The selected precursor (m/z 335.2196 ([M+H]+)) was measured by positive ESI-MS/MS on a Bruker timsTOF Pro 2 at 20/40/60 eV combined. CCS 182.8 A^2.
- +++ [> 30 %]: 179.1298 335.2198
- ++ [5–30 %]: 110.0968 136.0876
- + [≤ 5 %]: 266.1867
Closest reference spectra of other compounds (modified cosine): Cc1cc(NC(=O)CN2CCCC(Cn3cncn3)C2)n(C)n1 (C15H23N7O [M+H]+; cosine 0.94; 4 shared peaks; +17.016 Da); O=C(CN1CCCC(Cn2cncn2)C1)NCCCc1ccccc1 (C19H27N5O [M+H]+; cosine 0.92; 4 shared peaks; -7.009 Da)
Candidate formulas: C16H26N6O2 (+1.8 ppm), C21H31FS (-2.2 ppm), C14H31N4O3P (-3.2 ppm), C15H31ClN4O2 (-3.7 ppm), C13H27F5N4 (-9.8 ppm); 23 CHNOPSFCl formulas within 10 ppm
Predicted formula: C16H26N6O2
Precursor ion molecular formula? C16H27N6O2+
Common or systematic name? N-(2-oxoazepan-3-yl)-2-{3-[(1H-1,2,4-triazol-1-yl)methyl]piperidin-1-yl}acetamide
Putative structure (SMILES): O=C(CN1CCCC(Cn2cncn2)C1)NC1CCCCNC1=O
